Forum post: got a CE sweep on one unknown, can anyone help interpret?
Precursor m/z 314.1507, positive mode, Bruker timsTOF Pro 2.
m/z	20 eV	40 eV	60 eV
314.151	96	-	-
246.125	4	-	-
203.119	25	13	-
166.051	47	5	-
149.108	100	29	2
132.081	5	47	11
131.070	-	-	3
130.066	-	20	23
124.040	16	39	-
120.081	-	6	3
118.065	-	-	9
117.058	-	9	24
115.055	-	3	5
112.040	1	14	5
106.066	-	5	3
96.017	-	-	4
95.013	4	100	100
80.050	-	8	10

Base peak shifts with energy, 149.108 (C9H13N2+) first, then 95.013 (C5H3O2+) at the top of the ramp.
ADDUCT: [M+H]+
FORMULA: C17H19N3O3
SMILES: O=C(NCCC(=O)N1CCCC1c1cccnc1)c1ccco1
NAME: N-{3-oxo-3-[2-(pyridin-3-yl)pyrrolidin-1-yl]propyl}furan-2-carboxamide
